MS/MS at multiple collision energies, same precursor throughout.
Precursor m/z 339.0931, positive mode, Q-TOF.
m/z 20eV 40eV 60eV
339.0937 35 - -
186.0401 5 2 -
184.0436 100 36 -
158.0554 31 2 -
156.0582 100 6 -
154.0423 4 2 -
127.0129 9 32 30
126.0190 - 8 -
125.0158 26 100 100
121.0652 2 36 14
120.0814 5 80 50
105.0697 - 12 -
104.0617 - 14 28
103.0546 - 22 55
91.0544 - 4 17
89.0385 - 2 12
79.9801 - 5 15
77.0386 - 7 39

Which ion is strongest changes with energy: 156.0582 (C8H11ClN+) at the low end, 125.0158 (C7H6Cl+) at the high end.
Adduct: [M+H]+
Fragments: 184.0436 C8H10NO2S+; 156.0582 C8H11ClN+; 125.0158 C7H6Cl+; 120.0814 C8H10N+; 105.0697 C8H9+; 104.0617 C8H8+; 103.0546 C8H7+; 91.0544 C7H7+
Formula: C16H19ClN2O2S
Smiles: CC(c1ccc(S(N)(=O)=O)cc1)N(C)Cc1ccccc1Cl
Name: 4-(1-{[(2-chlorophenyl)methyl](methyl)amino}ethyl)benzene-1-sulfonamide
